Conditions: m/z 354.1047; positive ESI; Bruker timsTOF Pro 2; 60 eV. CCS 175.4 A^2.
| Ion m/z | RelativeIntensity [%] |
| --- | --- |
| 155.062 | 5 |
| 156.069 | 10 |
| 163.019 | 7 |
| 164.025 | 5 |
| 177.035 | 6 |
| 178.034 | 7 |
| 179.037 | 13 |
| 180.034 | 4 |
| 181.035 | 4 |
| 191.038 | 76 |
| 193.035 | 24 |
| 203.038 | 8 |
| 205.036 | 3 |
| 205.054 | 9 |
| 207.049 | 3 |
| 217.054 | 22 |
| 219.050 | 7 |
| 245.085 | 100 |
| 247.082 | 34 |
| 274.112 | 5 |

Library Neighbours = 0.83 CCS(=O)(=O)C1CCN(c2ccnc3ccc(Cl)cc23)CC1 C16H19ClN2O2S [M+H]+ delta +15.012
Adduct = [M+H]+
Candidate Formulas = C16H20ClN3O2S (+2.7 ppm), C22H15N3S (-3.5 ppm), C10H19N5O7S (-8.8 ppm), C14H19ClF3N3S (+9.6 ppm); 97 CHNOPSFCl formulas within 10 ppm
Formula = C16H20ClN3O2S
Fragments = 245.085 C14H14ClN2+, 217.054 C12H10ClN2+, 191.038 C10H8ClN2+
Smiles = CS(=O)(=O)NCC1CCCN(c2ccnc3ccc(Cl)cc23)C1
Name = N-{[1-(6-chloroquinolin-4-yl)piperidin-3-yl]methyl}methanesulfonamide
